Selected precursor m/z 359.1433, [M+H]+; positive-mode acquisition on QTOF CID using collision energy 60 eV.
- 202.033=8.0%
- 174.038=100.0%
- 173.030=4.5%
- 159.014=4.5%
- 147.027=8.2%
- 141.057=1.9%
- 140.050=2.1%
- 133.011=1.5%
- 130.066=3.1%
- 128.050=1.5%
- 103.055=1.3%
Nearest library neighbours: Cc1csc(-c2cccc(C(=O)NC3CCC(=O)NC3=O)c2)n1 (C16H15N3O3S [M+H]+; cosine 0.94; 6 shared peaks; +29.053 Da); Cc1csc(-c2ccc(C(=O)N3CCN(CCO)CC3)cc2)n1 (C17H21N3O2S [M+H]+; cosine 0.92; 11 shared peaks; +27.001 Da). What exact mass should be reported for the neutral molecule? 358.1351. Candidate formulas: C19H22N2O3S (+2.5 ppm), C18H24ClFO4 (+3.7 ppm), C13H24F2N2O5S (-3.8 ppm); 89 CHNOPSFCl formulas within 10 ppm. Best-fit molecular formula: C19H22N2O3S. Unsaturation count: 10. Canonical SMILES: Cc1csc(-c2cccc(C(=O)N3CCCC(CCC(=O)O)C3)c2)n1.
